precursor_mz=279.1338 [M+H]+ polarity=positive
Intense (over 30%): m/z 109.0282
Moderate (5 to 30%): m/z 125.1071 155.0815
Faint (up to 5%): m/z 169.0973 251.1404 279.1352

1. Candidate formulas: C12H20F2N2OS (+0.3 ppm), C14H18N2O4 (-0.5 ppm), C15H19FN2S (+4.4 ppm), C11H19FN2O5 (-4.6 ppm), C7H15F5N6 (-4.7 ppm); 9 CHNOPSFCl formulas within 5 ppm
2. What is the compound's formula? C14H18N2O4
3. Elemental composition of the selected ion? C14H19N2O4+
4. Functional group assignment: amide, imide, furan
5. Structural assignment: CCCN(C(=O)c1occc1C)C1CC(=O)N(C)C1=O
6. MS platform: Orbitrap ID-X
7. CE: NCE 20
